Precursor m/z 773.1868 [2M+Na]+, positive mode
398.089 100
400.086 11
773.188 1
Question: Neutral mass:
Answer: 375.0986
Question: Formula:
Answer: C18H18ClN3O4
Question: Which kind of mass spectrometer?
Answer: Bruker timsTOF Pro 2
Question: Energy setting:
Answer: 20/40/60 eV combined
Question: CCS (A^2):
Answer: 261.4
